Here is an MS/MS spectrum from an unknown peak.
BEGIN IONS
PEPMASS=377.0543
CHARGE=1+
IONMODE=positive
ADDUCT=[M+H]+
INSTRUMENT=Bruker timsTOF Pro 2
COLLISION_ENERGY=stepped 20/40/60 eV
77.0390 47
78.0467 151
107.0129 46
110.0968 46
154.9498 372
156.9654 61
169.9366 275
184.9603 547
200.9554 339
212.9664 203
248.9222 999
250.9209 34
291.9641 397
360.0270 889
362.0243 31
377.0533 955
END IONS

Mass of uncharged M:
376.0456
Looking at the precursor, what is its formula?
C14H22BrN2O3S+
Which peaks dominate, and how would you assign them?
360.0270 C14H19BrNO3S+; 291.9641 C9H11BrNO3S+; 248.9222 C7H6BrO3S+; 184.9603 C7H6BrO+; 154.9498 C6H4Br+
m/z 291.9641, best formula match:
C9H11BrNO3S+
From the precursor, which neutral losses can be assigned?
H3N (ammonia) to 360.0270
Class-specific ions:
77.0390 = phenyl
Anyone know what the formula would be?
C14H21BrN2O3S
Sum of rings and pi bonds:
5
Anyone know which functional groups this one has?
methoxy, primary amine, sulfonamide, benzene ring, piperidine, aryl bromide
Predicted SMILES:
c1cc(OC)c(Br)cc1S(=O)(=O)N1CCCC(C(C)N)C1
